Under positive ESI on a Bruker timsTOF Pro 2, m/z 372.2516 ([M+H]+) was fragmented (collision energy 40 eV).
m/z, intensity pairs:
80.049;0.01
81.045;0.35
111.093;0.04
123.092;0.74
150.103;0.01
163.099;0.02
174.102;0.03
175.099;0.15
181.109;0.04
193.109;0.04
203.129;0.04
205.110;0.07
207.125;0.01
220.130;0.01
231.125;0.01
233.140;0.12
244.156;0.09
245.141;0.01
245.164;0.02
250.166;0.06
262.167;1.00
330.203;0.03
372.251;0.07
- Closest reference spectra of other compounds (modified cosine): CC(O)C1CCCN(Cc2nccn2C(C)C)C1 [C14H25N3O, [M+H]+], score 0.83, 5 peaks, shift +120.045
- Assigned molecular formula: C19H29N7O
- Deduce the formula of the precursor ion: C19H30N7O+
- Exercise: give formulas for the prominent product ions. 262.167 C13H20N5O+; 250.166 C12H20N5O+; 244.156 C13H18N5+; 233.140 C12H17N4O+; 205.110 C10H13N4O+; 175.099 C9H11N4+; 123.092 C7H11N2+; 81.045 C4H5N2+
- SMILES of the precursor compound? CNC(=O)c1nc(C)c(C)c(N2CCC(NCc3nccn3C(C)C)C2)n1
